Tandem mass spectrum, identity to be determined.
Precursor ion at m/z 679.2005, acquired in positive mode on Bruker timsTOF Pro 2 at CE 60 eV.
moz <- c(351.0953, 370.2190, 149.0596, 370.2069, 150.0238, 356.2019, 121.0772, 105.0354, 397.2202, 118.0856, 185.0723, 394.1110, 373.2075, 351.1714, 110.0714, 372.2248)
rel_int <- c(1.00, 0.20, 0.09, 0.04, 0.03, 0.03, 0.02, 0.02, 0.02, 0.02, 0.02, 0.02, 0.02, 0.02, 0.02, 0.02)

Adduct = [2M+Na]+
Formula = C17H16N2O5
Smiles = O=C(OC)c1ccc(C(=O)NCc2cccc3c2OCCO3)nc1
